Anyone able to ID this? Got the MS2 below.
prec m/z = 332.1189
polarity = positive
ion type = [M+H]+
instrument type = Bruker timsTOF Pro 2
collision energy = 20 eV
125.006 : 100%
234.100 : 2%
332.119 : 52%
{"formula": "C15H17N5O2S", "smiles": "Cc1ccc(C(=O)N2CCN(c3cc(C(N)=O)ncn3)CC2)s1"}
